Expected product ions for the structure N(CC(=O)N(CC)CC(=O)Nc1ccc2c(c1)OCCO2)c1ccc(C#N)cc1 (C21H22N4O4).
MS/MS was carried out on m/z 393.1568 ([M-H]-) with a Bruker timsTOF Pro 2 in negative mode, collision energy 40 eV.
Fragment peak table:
MODERATE [5-30%]:
102.0355 [C7H4N-],122.0253 [C6H4NO2-],143.0616 [C9H7N2-],145.0767 [C9H9N2-],157.0408 [C9H5N2O-],205.0980 [C11H13N2O2-],213.0542
MAJOR [30-100%]:
117.0461 [C7H5N2-],149.0119,207.0779 [C10H11N2O3-],235.1093 [C12H15N2O3-],242.0948 [C13H12N3O2-]
